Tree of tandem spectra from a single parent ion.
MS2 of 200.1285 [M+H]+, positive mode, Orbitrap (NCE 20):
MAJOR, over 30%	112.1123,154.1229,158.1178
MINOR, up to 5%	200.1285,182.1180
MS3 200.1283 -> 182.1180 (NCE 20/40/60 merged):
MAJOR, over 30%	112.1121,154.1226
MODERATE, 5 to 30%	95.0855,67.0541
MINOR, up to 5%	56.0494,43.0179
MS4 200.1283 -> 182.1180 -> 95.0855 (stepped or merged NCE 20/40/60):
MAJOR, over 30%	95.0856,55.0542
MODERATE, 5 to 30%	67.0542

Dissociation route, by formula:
C10H18NO3+ -(H2O)-> C10H16NO2+ -(C3H5NO2)-> C7H11+
So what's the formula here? C10H17NO3
Canonical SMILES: CC(=O)NC1(C(=O)O)CCCCCC1
Any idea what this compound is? 1-acetamidocycloheptane-1-carboxylic acid
